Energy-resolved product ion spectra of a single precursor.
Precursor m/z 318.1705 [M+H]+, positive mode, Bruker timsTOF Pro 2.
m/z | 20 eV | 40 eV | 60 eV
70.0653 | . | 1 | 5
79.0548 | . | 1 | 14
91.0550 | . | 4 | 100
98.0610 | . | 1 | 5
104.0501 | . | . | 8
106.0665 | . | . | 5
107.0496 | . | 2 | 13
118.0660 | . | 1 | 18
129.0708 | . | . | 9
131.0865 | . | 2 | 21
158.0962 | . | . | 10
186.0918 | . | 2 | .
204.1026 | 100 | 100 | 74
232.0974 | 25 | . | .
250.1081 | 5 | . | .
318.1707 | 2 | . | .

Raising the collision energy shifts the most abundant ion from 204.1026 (C12H14NO2+) to 91.0550 (C7H7+).
Question: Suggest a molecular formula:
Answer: C18H23NO4
Question: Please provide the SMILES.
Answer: O=C(O)C1CCN(C(=O)C(OC2CCCC2)c2ccccc2)C1
Question: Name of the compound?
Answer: 1-[2-(cyclopentyloxy)-2-phenylacetyl]pyrrolidine-3-carboxylic acid
